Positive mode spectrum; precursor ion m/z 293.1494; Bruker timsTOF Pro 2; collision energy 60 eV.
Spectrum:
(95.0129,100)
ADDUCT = [M+H]+
NEUTRAL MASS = 292.1423
FORMULA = C15H20N2O4
FRAGMENTS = 95.0129 C5H3O2+
SMILES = O=C(O)CN(CC1CC1)C1CC(NC(=O)c2ccoc2)C1
